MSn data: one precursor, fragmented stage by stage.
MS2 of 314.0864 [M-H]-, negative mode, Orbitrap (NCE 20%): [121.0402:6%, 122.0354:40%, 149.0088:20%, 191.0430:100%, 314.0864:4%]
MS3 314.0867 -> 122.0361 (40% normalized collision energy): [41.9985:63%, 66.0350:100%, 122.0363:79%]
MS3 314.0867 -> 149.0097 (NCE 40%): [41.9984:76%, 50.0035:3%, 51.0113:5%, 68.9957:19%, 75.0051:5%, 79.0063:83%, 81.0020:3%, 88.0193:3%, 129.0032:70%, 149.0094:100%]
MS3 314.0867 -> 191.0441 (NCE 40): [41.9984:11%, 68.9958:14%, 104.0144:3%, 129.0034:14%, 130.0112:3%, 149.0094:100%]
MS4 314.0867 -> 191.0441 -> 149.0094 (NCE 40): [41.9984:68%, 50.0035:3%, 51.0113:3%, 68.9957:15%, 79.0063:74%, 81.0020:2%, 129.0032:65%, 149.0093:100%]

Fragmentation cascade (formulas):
C12H11F3N5O2- -(C7H7F3N2O)-> C5H4N3O-
C12H11F3N5O2- -(C5H5N3O)-> C7H6F3N2O- -(C2H4N)-> C5H2F3NO-
{"formula": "C12H12F3N5O2", "smiles": "Cc1cc(NC(=O)C(C)n2nc(C(F)(F)F)ccc2=O)n[nH]1"}
